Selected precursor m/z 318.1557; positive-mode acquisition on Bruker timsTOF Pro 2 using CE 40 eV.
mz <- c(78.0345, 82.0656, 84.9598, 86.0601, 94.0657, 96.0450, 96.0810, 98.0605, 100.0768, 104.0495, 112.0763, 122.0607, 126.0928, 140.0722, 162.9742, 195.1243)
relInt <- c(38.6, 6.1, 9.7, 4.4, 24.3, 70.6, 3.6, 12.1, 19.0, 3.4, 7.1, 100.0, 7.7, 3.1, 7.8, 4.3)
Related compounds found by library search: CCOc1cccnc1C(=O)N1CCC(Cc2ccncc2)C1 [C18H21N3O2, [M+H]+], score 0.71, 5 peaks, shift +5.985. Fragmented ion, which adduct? [M+H]+. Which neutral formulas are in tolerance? C11H24FNO8 (-0.5 ppm), C15H19N5O3 (-1.2 ppm), C9H21F2N5O5 (-8.4 ppm); 30 CHNOPSFCl formulas within 10 ppm. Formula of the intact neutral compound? C15H19N5O3. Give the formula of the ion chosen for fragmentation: C15H20N5O3+. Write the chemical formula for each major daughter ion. 126.0928 C7H12NO+; 122.0607 C7H8NO+; 112.0763 C6H10NO+; 100.0768 C5H10NO+; 98.0605 C5H8NO+; 96.0450 C5H6NO+; 94.0657 C6H8N+; 78.0345 C5H4N+. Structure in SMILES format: CC(Oc1cccnc1)C(=O)N1CCOC(Cn2ccnn2)C1.
